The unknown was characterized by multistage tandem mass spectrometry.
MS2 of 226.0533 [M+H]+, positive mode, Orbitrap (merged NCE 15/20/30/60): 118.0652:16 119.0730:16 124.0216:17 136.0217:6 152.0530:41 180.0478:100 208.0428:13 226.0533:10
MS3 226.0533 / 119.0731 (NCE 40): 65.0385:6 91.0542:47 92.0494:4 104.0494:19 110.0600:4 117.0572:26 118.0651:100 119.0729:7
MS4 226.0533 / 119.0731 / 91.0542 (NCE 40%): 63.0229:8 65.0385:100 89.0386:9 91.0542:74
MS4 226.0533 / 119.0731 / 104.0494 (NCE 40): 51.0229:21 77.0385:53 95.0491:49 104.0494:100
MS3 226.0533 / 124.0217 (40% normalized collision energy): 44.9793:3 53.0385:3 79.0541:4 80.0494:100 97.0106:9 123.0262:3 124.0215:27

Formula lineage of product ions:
C10H12NO3S+, minus C4H6O3 gives C6H6NS+
FORMULA: C10H11NO3S
SMILES: O=C(O)CN1C(=O)CCCc2sccc21
